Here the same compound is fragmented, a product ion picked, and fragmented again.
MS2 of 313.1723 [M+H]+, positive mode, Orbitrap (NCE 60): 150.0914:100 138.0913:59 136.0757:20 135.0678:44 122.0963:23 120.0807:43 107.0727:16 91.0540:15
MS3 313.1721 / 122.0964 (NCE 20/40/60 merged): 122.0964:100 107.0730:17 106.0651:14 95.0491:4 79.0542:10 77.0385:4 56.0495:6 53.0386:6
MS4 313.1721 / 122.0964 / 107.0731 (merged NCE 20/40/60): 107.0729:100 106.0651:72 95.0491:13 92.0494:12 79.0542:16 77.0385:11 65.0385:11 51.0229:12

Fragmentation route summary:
C16H23F2N2O2+, minus C8H11F2NO2 gives C8H12N+, minus CH3 gives C7H9N+
FORMULA	C16H22F2N2O2
SMILES	COc1nc(C)cc(C)c1CNC(=O)C1CCC(F)(F)CC1
